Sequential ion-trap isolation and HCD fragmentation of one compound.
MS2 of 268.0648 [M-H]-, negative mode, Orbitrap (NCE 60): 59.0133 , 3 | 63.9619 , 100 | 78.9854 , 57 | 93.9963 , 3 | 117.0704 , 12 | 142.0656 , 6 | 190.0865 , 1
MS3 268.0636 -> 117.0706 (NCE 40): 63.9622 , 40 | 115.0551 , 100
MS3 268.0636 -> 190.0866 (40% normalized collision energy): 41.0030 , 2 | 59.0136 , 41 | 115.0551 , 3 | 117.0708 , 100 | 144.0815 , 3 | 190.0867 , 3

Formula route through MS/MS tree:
C12H14NO4S- -(C3H5NO4S)-> C9H9-
C12H14NO4S- -(CH2O2S)-> C11H12NO2-
1. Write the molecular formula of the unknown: C12H15NO4S
2. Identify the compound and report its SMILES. CS(=O)(=O)N1CCc2ccccc2C1CC(=O)O
3. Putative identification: 2-(2-methanesulfonyl-1,2,3,4-tetrahydroisoquinolin-1-yl)acetic acid
